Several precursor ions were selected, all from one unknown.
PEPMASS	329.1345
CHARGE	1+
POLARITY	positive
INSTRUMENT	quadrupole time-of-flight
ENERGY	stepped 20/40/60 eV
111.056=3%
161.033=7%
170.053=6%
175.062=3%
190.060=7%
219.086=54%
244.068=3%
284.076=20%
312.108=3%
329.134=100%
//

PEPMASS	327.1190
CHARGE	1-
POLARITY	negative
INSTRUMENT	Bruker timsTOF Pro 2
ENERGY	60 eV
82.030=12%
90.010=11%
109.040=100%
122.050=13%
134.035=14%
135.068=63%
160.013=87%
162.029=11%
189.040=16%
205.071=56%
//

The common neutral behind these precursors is 328.1272 from 329.1345 as [M+H]+; 328.1263 from 327.1190 as [M-H]-.
Give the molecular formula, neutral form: C13H15F3N6O
What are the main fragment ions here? from the [M-H]- precursor, 205.071 C7H8F3N4-, 189.040 C6H4F3N4-, 160.013 C5HF3N3-, 135.068 C6H7N4-, 109.040 C5H5N2O-
Canonical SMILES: n1c(C)cc(=O)[nH]c1CNc1nc(N(C)C)cc(C(F)(F)F)n1
